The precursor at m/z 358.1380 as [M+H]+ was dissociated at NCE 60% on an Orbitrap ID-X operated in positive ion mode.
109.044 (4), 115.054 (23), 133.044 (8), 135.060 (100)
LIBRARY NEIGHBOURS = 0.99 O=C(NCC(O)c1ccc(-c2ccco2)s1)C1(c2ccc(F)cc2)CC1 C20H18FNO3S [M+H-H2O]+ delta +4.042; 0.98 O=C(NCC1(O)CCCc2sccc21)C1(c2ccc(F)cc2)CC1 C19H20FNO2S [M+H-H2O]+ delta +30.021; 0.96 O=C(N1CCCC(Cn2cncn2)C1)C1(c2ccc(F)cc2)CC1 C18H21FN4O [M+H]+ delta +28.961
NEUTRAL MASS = 357.1311
FORMULA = C19H20FN3OS
PRECURSOR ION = C19H21FN3OS+
FRAGMENTS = 135.060 C9H8F+; 133.044 C9H6F+; 115.054 C9H7+; 109.044 C7H6F+
SMILES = n1ccsc1N1CC2CN(C(=O)C3(c4ccc(F)cc4)CC3)CC2C1
NAME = 2-{5-[1-(4-fluorophenyl)cyclopropanecarbonyl]-octahydropyrrolo[3,4-c]pyrrol-2-yl}-1,3-thiazole
